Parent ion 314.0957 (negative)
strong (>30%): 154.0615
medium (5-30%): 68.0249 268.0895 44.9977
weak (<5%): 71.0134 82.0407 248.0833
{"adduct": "[M+HCOO]-", "neutral_mass": "269.0976", "formula": "C12H13F2N3O2", "rdbe": "7", "smiles": "CC(O)C(O)(Cn1cncn1)c1ccc(F)cc1F", "instrument": "Orbitrap ID-X", "collision_energy": "20% (normalized)"}
